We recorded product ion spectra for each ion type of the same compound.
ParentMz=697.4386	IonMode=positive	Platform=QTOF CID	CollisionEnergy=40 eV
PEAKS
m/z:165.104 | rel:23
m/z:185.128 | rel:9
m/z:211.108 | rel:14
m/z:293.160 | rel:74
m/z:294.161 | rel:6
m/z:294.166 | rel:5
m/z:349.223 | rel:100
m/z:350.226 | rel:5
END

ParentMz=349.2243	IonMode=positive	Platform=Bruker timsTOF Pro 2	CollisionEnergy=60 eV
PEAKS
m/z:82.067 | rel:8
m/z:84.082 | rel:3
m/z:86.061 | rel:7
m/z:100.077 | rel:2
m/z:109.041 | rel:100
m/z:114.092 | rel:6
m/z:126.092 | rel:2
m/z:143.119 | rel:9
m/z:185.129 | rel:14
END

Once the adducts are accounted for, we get 348.2157 from 697.4386 as [2M+H]+, 348.2170 from 349.2243 as [M+H]+.
- Anyone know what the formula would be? C18H28N4O3
- Which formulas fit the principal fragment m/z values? from the [2M+H]+ precursor, 349.223 C18H29N4O3+, 293.160 C14H21N4O3+, 211.108 C10H15N2O3+, 185.128 C9H17N2O2+, 165.104 C9H13N2O+
- Inferred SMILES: CC(=O)N1CCOC2CCN(C(=O)c3cn(C(C)(C)C)nc3C)CC21
- Name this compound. 1-[6-(1-tert-butyl-3-methyl-1H-pyrazole-4-carbonyl)-octahydro-2H-pyrido[4,3-b][1,4]oxazin-4-yl]ethan-1-one
